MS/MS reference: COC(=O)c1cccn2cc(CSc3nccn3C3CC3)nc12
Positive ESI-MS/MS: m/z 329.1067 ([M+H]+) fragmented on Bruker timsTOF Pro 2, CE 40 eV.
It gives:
109.077 35 "C6H9N2+"; 130.053 71 "C8H6N2+"; 131.061 134 "C8H7N2+"; 158.048 144 "C9H6N2O+"; 163.051 105 "C8H7N2O2+"; 189.012 386 "C9H5N2OS+"; 189.066 1000 "C10H9N2O2+"; 221.039 227 "C10H9N2O2S+"
